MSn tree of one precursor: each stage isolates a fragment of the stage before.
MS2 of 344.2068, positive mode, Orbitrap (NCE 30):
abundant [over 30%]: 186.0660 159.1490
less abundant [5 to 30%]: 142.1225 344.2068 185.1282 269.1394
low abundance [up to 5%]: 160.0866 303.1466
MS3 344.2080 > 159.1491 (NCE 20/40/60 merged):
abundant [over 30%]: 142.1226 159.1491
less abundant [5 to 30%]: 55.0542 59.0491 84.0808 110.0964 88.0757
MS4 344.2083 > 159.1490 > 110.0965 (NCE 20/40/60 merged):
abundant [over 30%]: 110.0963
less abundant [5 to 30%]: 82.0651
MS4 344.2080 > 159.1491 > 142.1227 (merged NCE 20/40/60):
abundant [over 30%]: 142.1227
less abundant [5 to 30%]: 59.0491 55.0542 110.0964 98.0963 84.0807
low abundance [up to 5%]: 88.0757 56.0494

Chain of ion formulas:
C18H26N5O2+ -(C10H7N3O)-> C8H19N2O+ -(CH7NO)-> C7H12N+
C18H26N5O2+ -(C10H7N3O)-> C8H19N2O+ -(H3N)-> C8H16NO+
- What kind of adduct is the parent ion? [M+H]+
- Identify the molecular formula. C18H25N5O2
- Structure, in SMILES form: COCCN1CCC(NC(=O)c2cnn(-c3ccccc3)c2N)CC1
